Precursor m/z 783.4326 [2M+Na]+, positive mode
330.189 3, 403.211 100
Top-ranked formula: C22H28N4O2. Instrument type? Bruker timsTOF Pro 2. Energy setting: stepped 20/40/60 eV. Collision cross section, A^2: 264.2.
